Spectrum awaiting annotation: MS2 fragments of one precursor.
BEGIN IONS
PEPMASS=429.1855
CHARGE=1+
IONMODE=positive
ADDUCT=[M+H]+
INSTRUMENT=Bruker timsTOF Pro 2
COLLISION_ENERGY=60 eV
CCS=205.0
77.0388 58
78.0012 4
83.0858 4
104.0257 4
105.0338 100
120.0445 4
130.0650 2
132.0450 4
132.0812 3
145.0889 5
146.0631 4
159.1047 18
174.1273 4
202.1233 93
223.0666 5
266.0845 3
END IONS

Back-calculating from [M+H]+, 429.1855 - 1.0073 yields a neutral mass of 428.1782 Da.
10 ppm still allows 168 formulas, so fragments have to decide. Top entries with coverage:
C18H23F3N6O3 -0.3 ppm, 98%
C22H26FN4O2P +1.1 ppm, 100%
C16H28N8O2S2 +1.3 ppm, 100%
C12H24F3N10O2P +2.1 ppm, 100%
C23H28N2O4S +2.9 ppm, 100%
Although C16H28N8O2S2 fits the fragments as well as C23H28N2O4S does, the formula is C23H28N2O4S (+2.9 ppm, RDBE 11).
Explained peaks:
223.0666 C11H13NO2S+, loss of C12H16NO2
146.0631 C6H12NOS+, loss of C17H17NO3
145.0889 C10H11N+, loss of C13H18NO4S
120.0445 C7H6NO+, loss of C16H23NO3S
105.0338 C7H5O+, loss of C16H24N2O3S; benzoyl
78.0012 CH4NOS+, loss of C22H25NO3
77.0388 C6H5+, loss of C17H24N2O4S; phenyl
Likely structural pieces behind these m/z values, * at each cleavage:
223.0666 *c1ccc(S(=O)(=O)N2CCCCC2*)cc1
105.0338 *C(=O)c1ccc(*)cc1
It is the C23H28N2O4S compound drawn as COC1Cc2ccccc2N(C(=O)c2ccc(S(=O)(=O)N3CCCCC3C)cc2)C1.
